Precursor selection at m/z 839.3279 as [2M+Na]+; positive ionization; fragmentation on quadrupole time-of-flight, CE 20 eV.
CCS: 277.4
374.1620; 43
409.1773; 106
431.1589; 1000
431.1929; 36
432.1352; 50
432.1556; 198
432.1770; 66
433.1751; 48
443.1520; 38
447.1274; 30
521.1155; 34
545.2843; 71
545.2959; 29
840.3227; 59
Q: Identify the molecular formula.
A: C23H24N2O5
Q: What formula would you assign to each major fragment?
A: 431.1589 C23H24N2NaO5+
Q: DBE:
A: 13
